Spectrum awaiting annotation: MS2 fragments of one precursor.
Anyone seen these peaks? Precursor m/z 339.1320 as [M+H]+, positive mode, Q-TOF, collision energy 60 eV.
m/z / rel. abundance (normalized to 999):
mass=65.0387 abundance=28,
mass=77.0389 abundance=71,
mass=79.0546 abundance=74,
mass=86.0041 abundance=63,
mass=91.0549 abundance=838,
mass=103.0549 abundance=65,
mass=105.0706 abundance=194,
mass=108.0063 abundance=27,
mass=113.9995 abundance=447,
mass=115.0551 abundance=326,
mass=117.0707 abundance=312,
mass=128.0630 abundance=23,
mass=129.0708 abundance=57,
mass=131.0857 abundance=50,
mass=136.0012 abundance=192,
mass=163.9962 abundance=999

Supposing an [M+H]+ ion, M works out to 339.1320 - 1.0073 = 338.1247 Da.
71 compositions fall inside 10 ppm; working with C17H17F3N2O2 (+1.5 ppm; RDBE 9).
Annotated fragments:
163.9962 C5HF3NO2+, loss of C12H17N
136.0012 C4HF3NO+, loss of C13H17NO
131.0857 C10H11+, loss of C7H7F3N2O2
79.0546 C6H7+, loss of C11H11F3N2O2
77.0389 C6H5+, loss of C11H13F3N2O2; phenyl
Explained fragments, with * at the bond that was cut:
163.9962 *C(=O)c1ncoc1C(F)(F)F
136.0012 *c1ncoc1C(F)(F)F
79.0546 *c1ccccc1
77.0389 *c1ccccc1
Compound: O=C(c1ncoc1C(F)(F)F)N1CCCC(c2ccccc2)CC1; Formula: C17H17F3N2O2
